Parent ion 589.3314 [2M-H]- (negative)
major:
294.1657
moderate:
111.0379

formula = C15H22FN3O2
instrument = Bruker timsTOF Pro 2
collision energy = 20 eV
ccs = 241.6
